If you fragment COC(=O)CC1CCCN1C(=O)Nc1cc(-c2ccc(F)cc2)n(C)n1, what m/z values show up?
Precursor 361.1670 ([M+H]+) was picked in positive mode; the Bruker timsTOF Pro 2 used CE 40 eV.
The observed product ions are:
{Peak: 70.066, Intensity: 162 C4H8N+ | Peak: 84.081, Intensity: 20 C5H10N+ | Peak: 128.071, Intensity: 291 C6H10NO2+ | Peak: 144.103, Intensity: 96 C7H14NO2+ | Peak: 175.067, Intensity: 24 C10H8FN2+ | Peak: 192.093, Intensity: 44 C10H11FN3+ | Peak: 218.073, Intensity: 1000 C11H9FN3O+}
